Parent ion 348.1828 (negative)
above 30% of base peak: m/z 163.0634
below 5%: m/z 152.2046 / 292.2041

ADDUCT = [M-H]-
CANDIDATE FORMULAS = C20H23N5O (-0.5 ppm), C9H25F2N7O5 (+4.4 ppm), C9H26ClF2N9O (-4.6 ppm), C12H27F4N5S (-6.5 ppm), C14H27F4NO4 (+7.0 ppm); 27 CHNOPSFCl formulas within 10 ppm
FORMULA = C20H23N5O
PRECURSOR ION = C20H22N5O-
FRAGMENTS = 163.0634 C7H7N4O-
SMILES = c1cccc(C2=CC3CCC(C2)N3C(=O)NCc2nc(C3CC3)n[nH]2)c1
INSTRUMENT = Bruker timsTOF Pro 2
COLLISION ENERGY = 20 eV
CCS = 210.8
